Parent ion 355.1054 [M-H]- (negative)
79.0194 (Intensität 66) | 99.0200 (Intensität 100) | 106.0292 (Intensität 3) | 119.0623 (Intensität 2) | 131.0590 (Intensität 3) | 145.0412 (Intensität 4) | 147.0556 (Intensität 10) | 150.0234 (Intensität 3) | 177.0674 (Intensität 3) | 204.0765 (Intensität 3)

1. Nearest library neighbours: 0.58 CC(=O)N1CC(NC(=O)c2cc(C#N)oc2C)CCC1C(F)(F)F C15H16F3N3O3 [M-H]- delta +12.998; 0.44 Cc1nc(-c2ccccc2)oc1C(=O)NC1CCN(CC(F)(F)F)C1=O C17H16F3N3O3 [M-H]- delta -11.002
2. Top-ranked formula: C17H16N4O5
3. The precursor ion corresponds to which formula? C17H15N4O5-
4. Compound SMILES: O=C(CNC(=O)c1ccco1)Nc1cccc(CN2C(=O)CNC2=O)c1
5. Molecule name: N-{3-[(2,5-dioxoimidazolidin-1-yl)methyl]phenyl}-2-[(furan-2-yl)formamido]acetamide
6. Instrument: Bruker timsTOF Pro 2
7. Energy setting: 60 eV
8. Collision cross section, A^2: 182.7
